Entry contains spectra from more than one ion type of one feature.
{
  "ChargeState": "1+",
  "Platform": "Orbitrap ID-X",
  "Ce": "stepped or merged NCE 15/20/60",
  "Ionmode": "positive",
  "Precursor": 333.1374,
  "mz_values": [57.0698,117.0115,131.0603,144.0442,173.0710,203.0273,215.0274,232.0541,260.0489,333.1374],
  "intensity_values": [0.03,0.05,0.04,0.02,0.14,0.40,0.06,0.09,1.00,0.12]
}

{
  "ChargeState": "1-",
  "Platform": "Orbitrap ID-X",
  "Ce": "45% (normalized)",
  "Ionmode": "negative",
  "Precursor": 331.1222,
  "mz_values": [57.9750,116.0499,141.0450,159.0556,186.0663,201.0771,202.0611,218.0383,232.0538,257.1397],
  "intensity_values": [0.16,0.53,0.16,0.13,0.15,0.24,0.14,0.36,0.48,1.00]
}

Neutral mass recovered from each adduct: 332.1301 from 333.1374 as [M+H]+, 332.1295 from 331.1222 as [M-H]-.
FORMULA: C16H20N4O2S
FRAGMENTS: from the [M+H]+ precursor, 260.0489 C12H10N3O2S+; 232.0541 C11H10N3OS+; 215.0274 C11H7N2OS+; 203.0273 C10H7N2OS+; 173.0710 C10H9N2O+
SMILES: CC(C)(C)NC(=O)CSc1nc(=O)c(-c2ccccc2)c(N)[nH]1
